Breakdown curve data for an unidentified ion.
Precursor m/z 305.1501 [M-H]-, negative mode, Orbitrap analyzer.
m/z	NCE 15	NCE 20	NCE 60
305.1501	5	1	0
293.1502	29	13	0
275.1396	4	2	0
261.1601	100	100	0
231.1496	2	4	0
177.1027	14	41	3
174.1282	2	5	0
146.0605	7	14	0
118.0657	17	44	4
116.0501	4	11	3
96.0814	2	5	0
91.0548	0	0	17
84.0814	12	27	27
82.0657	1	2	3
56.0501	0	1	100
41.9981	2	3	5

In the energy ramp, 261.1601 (C15H21N2O2-) starts as the base peak and 56.0501 (C3H6N-) ends as it.
Q: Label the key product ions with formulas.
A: 293.1502 C15H21N2O4-, 261.1601 C15H21N2O2-, 177.1027 C10H13N2O-, 146.0605 C9H8NO-, 118.0657 C8H8N-, 116.0501 C8H6N-, 91.0548 C7H7-, 84.0814 C5H10N-
Q: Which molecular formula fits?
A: C16H22N2O4
Q: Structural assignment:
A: c1ccc(C)cc1C(NC(=O)N(C)C1CCOCC1)C(=O)O
